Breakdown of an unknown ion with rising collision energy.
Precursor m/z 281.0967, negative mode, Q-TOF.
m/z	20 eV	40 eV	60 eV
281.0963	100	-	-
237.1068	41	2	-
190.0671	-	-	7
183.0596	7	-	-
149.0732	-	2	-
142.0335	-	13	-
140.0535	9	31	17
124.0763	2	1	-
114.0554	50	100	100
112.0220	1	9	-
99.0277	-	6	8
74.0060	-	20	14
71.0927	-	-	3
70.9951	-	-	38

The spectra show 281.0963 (C13H17N2O3S-) as the strongest signal at low energy, with 114.0554 (C5H8NO2-) taking its place at high energy.
Adduct	[M-H]-
Fragments	237.1068 C12H17N2OS-, 140.0535 C7H10NS-, 114.0554 C5H8NO2-
Formula	C13H18N2O3S
Smiles	Cc1nc(CCCC(=O)N2CCC(C(=O)O)C2)cs1
Name	1-[4-(2-methyl-1,3-thiazol-4-yl)butanoyl]pyrrolidine-3-carboxylic acid
